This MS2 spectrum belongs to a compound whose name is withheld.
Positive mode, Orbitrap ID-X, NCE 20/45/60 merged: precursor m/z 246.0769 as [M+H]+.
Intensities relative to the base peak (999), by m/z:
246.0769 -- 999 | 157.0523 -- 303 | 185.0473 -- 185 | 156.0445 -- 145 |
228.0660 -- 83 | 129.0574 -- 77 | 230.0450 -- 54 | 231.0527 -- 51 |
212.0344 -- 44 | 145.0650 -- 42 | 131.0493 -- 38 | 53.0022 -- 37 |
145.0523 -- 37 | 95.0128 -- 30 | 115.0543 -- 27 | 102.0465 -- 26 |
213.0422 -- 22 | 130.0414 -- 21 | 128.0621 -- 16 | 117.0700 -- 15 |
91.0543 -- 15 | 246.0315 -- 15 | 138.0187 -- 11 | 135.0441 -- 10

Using [M+H]+, the arithmetic 246.0769 - 1.0073 gives 245.0696 Da for M.
Note: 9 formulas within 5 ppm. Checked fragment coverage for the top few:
C6H17ClN3O3P +0.1 ppm, 20%
C14H7N5 -2.1 ppm, 12%
C5H13ClFN5O3 +2.2 ppm, 46%
C13H11NO4 +3.3 ppm, 97%
C11H13F2NOS +4.2 ppm, 48%
The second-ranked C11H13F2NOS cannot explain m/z 185.0473, whereas C13H11NO4 assigns it as C11H7NO2+.
Fragment-based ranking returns C13H11NO4; error = +3.3 ppm, RDBE = 9.
Assign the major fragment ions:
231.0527 C12H9NO4+, loss of a methyl radical (CH3)
230.0450 C12H8NO4+, loss of CH4
228.0660 C13H10NO3+, loss of water (H2O)
212.0344 C12H6NO3+, loss of CH6O
185.0473 C11H7NO2+, loss of C2H5O2
157.0523 C10H7NO+, loss of C3H5O3
156.0445 C10H6NO+, loss of C3H6O3
Top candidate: 6-(2-methoxyphenyl)-2-oxo-1,2-dihydropyridine-3-carboxylic acid, C13H11NO4, SMILES COc1ccccc1-c1ccc(C(=O)O)c(=O)[nH]1
